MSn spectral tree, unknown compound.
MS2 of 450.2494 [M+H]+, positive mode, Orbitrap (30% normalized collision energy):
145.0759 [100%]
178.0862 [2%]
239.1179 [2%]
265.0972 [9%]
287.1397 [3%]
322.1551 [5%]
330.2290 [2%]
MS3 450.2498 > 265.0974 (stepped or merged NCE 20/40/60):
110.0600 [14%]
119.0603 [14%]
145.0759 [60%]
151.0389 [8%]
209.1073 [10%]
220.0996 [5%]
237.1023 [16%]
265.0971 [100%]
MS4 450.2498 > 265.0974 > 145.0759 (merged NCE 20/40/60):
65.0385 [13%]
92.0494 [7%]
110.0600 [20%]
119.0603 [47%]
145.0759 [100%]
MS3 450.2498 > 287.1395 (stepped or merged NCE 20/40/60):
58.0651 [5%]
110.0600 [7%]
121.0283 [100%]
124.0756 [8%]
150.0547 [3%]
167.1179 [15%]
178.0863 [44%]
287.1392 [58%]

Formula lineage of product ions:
C25H32N5O3+ -(C9H19N3O)-> C16H13N2O2+ -(C7H4O2)-> C9H9N2+
C25H32N5O3+ -(C9H13N3)-> C16H19N2O3+
1. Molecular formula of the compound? C25H31N5O3
2. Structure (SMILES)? Cc1ccc2nc(COc3ccccc3C(=O)NCCCN3CCCC(C(N)=O)C3)cn2c1
